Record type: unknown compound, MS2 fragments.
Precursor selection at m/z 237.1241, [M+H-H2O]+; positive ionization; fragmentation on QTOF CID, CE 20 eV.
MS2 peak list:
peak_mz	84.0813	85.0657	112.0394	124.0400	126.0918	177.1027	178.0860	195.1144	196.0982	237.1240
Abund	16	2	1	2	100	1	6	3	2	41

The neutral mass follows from [M+H-H2O]+ as 237.1241 + 17.0033 = 254.1274 Da.
Within 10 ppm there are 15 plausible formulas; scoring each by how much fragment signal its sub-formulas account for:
C9H19FN2O5 -1.6 ppm, 92%
C12H18N2O4 +2.9 ppm, 100%
C7H19ClN6O2 +6.2 ppm, 100%
Tied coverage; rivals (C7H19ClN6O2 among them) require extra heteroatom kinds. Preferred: C12H18N2O4, +2.9 ppm, RDBE 5.
Proposed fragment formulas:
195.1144 C10H15N2O2+, loss of ketene (C2H2O)
178.0860 C10H12NO2+, loss of C2H5NO
126.0918 C7H12NO+, loss of C5H5NO2
84.0813 C5H10N+, loss of C7H7NO3; tetrahydropyridinium (piperidine type)
Q: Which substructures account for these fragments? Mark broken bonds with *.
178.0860 *C(=O)C1CC1C(=O)N1CCCC(*)C1
126.0918 *CCCC(C*)NC(C)=O
84.0813 *C1CCCN(*)C1
Thus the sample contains 2-(3-acetamidopiperidine-1-carbonyl)cyclopropane-1-carboxylic acid (C12H18N2O4), drawn as CC(=O)NC1CCCN(C(=O)C2CC2C(=O)O)C1.
